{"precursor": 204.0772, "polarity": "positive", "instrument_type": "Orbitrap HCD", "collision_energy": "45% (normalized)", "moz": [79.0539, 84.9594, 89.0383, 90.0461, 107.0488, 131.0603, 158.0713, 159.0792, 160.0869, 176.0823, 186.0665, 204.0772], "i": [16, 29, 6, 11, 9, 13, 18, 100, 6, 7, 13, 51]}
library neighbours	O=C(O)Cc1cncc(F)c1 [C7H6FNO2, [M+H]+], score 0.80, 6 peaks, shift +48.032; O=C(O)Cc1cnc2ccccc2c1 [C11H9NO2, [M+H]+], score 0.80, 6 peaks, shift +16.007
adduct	[M+H]+
neutral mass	203.0695
formula	C10H9N3O2
fragments	186.0665 C10H8N3O+, 159.0792 C9H9N3+, 158.0713 C9H8N3+, 90.0461 C7H6+, 79.0539 C6H7+
neutral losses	H2O (water) to 186.0665, CH2O2 (formic acid (or H2O + CO)) to 158.0713
groups	carboxylic acid, benzene ring
smiles	O=C(O)Cc1ccc(-n2cnnc2)cc1
